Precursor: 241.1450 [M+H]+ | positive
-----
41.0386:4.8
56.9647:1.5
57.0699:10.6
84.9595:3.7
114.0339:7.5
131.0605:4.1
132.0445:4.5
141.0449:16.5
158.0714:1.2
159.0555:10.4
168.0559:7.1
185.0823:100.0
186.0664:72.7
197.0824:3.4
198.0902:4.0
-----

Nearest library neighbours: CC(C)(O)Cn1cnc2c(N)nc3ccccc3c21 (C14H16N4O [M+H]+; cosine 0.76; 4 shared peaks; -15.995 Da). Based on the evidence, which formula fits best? C14H16N4. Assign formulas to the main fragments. 198.0902 C11H10N4+; 197.0824 C11H9N4+; 185.0823 C10H9N4+; 168.0559 C10H6N3+; 57.0699 C4H9+; 41.0386 C3H5+. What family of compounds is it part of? Quinolines and derivatives / Imidazoquinolines. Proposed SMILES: c12ccccc1c1c(ncn1CC(C)C)c(N)n2. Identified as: Imiquimod. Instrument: Orbitrap ID-X. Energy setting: NCE 60%.
